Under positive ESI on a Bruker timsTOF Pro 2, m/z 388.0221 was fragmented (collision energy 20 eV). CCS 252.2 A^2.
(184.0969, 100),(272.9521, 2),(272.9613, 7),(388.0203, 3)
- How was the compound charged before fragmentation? [M+H]+
- What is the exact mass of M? 387.0140
- Molecular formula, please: C15H18BrNO4S
- Major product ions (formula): 184.0969 C9H14NO3+
- RDBE: 7
- Structure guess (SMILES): O=C(O)C1CCCN1C(=O)CCCS(=O)c1ccc(Br)cc1
